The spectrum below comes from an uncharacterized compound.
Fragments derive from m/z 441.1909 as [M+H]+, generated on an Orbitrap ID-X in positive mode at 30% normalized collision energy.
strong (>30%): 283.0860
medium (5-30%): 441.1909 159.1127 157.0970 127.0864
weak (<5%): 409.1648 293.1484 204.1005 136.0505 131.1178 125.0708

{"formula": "C18H28N6O5S", "smiles": "COCCN1CCN(C(=O)Nc2ccc(N3CCN(S(C)(=O)=O)CC3)nc2)CC1=O"}
